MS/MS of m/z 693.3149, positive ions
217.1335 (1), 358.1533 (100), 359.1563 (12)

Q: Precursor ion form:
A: [2M+Na]+
Q: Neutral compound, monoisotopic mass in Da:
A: 335.1634
Q: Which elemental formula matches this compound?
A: C20H21N3O2
Q: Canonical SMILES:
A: O=C(c1cc(CC)ccn1)N1CCCCC1c1nc2ccccc2o1
Q: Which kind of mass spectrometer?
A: Bruker timsTOF Pro 2
Q: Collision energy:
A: 60 eV
Q: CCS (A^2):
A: 261.5
